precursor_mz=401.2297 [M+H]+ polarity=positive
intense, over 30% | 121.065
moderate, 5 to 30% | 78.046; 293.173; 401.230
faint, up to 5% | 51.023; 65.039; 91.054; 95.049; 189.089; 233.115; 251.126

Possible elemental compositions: C20H28N6O3 (+0.3 ppm), C15H31F3N6OS (-2.0 ppm), C14H34Cl2N8O (-2.1 ppm); 36 CHNOPSFCl formulas within 5 ppm. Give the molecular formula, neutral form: C20H28N6O3. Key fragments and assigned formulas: 293.173 C13H21N6O2+, 121.065 C8H9O+, 78.046 C6H6+. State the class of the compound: Imidazopyrimidines / Purines and purine derivatives. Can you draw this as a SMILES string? C(O)CN(CCO)c1nc(NCc2ccc(OC)cc2)c2ncn(C(C)C)c2n1. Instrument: Orbitrap ID-X, MSn scans merged into one pseudo-MS2. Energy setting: stepped or merged NCE 20/40/45/60.
